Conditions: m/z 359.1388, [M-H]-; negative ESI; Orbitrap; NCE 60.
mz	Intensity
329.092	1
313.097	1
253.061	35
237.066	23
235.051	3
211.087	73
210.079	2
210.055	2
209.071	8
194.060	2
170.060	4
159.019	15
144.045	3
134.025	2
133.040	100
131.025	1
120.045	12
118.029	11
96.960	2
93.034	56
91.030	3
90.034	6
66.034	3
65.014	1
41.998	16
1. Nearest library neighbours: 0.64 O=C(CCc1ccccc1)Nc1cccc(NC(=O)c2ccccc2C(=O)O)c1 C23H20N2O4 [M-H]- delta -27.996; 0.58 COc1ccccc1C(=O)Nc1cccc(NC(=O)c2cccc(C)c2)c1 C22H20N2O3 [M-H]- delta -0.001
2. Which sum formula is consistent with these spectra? C22H20N2O3
3. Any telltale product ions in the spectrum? 41.998 = cyanate
4. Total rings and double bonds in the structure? 14
5. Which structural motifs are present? amide; benzene ring
6. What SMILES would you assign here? CCOc1ccccc1C(=O)Nc1cccc(NC(=O)c2ccccc2)c1
